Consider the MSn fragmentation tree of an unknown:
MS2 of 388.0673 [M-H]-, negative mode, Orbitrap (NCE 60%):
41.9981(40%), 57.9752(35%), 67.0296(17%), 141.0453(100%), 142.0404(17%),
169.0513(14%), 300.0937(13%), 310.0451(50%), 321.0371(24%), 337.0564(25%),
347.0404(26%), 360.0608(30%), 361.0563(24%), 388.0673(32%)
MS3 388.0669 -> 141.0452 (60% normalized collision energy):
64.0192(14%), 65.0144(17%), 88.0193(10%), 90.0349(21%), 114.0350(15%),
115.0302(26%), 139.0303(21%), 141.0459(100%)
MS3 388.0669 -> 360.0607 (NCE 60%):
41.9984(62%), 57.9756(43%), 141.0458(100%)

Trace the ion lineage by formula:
C20H11FN5OS- -(N2)-> C20H11FN3OS-
- State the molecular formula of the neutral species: C20H12FN5OS
- 2D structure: O=c1[nH]c(-c2ccnc(-n3cccn3)c2)nc2cc(-c3ccc(F)cc3)sc12
